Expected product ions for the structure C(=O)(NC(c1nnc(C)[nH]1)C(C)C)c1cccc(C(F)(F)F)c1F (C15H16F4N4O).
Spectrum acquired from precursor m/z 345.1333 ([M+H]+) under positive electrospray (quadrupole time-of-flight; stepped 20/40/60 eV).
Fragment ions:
96.056 13
97.064 7
110.072 8
123.080 5
138.103 100 "C7H12N3+"
163.018 8
191.013 20 "C8H3F4O+"
345.134 43 "C15H17F4N4O+"
Ion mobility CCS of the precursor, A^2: 177.8
